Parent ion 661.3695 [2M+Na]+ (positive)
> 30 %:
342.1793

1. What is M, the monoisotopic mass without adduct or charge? 319.1896
2. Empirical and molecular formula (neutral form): C17H25N3O3
3. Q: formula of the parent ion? C34H50N6NaO6+
4. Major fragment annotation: 342.1793 C17H25N3NaO3+
5. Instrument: Bruker timsTOF Pro 2
6. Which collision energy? 40 eV
7. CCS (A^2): 263.1
